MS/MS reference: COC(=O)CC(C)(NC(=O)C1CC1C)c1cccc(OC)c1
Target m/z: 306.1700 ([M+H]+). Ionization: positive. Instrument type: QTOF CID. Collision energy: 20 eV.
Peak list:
[91.053 2] (C7H7+)
[100.076 29] (C5H10NO+)
[147.081 33] (C10H11O+)
[165.092 6] (C10H13O2+)
[175.076 100] (C11H11O2+)
[207.102 14] (C12H15O3+)
